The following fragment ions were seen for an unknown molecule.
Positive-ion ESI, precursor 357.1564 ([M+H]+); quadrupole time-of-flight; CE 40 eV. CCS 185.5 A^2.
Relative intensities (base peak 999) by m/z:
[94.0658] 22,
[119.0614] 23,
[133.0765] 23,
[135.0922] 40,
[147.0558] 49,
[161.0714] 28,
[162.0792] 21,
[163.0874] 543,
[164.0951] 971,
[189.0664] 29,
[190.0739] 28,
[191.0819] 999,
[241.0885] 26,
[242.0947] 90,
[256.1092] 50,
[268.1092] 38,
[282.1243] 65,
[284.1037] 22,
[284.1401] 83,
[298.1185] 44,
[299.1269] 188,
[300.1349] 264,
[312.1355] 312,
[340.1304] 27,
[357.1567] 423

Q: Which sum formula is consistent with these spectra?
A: C18H20N4O4
Q: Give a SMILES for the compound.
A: NC(=O)COc1ccc(NC(=O)c2cncc(N3CCOCC3)c2)cc1
Q: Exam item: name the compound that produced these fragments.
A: N-[4-(carbamoylmethoxy)phenyl]-5-(morpholin-4-yl)pyridine-3-carboxamide
